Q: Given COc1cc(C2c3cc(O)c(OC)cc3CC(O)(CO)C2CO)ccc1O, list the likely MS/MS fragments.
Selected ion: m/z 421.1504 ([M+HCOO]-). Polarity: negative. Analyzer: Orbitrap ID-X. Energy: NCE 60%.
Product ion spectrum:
44.998	999
73.029	119
108.022	191
109.030	256
175.040	110
188.048	124
189.056	346
203.071	350
241.050	522
242.058	158
255.066	193
256.073	307
257.081	502
283.097	93
297.076	282
311.091	161
